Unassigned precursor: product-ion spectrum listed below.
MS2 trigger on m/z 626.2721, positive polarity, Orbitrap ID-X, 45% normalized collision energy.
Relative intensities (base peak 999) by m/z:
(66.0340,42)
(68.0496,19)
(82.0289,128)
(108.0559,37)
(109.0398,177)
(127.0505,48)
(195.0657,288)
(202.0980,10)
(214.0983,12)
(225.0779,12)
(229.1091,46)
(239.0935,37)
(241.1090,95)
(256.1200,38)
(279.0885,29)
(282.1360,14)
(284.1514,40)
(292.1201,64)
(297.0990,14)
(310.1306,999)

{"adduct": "[M+H]+", "formula": "C33H35N7O6", "name": "CHMFL-BMX-078", "smiles": "C=CC(=O)Nc1cc(Nc2ncc(C(=O)Nc3cc(NC(=O)c4cc(OC)c(OC)c(OC)c4)ccc3C)c(NC)n2)ccc1C"}
